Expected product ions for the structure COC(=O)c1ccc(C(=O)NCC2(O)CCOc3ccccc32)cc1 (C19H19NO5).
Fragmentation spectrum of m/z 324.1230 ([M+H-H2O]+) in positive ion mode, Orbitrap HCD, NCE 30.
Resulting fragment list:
peaks = [(124.076,2,"C7H10NO+"),(145.065,17,"C10H9O+"),(163.039,100,"C9H7O3+"),(180.066,3,"C9H10NO3+"),(188.027,8),(324.123,2,"C19H18NO4+")]
